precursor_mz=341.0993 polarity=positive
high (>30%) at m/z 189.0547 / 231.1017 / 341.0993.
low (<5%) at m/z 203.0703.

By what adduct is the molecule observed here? [M+Na]+. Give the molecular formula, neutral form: C17H18O6. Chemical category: Phenylpropanoids and polyketides > Coumarins and derivatives. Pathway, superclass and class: Shikimates and Phenylpropanoids / Coumarins / Simple coumarins. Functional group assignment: ester, ketone, methoxy, benzene ring. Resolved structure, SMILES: COc1ccc2ccc(=O)oc2c1C(OC(C)=O)C(=O)C(C)C. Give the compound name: Hainanmurpanin. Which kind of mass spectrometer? Orbitrap ID-X. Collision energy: NCE 30.
